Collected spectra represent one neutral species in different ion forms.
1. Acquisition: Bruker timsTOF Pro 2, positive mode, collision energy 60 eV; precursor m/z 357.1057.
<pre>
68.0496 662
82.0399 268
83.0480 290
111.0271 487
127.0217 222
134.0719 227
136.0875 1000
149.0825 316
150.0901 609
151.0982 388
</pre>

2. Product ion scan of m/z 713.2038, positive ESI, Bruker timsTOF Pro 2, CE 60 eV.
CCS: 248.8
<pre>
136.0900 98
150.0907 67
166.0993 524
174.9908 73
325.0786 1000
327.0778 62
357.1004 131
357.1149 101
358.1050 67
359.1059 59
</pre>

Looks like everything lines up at 356.0984 from 357.1057 as [M+H]+; 356.0983 from 713.2038 as [2M+H]+ neutral.
Question: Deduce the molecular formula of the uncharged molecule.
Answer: C14H20N4O3S2
Question: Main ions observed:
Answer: from the [M+H]+ precursor, 151.0982 C7H11N4+; 149.0825 C7H9N4+; 136.0875 C7H10N3+; 111.0271 C6H7S+; 68.0496 C4H6N+
Question: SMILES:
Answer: c1(C)cc(S(=O)(=O)NC2CCCn3nc(COC)nc32)c(C)s1
